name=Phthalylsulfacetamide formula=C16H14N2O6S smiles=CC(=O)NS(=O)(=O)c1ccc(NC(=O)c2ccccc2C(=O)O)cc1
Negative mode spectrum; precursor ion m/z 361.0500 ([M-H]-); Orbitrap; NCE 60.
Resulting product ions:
	41.9981 / 0.95 (CNO-)
	77.9651 / 0.19 (NO2S-)
	79.9569 / 0.98 (O3S-)
	92.0503 / 0.10 (C6H6N-)
	118.0292 / 0.12 (C7H4NO-)
	120.9834 / 0.55 (C2H3NO3S-)
	196.0762 / 1.00 (C13H10NO-)
